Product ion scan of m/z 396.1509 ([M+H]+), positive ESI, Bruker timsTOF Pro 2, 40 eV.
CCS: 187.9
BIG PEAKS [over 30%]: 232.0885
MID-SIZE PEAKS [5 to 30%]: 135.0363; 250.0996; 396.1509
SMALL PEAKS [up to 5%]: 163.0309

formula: C17H22FN5O3S
smiles: N1(C(=O)c2nc(CCC)n(-c3ccccc3F)n2)CCC(NS(C)(=O)=O)C1
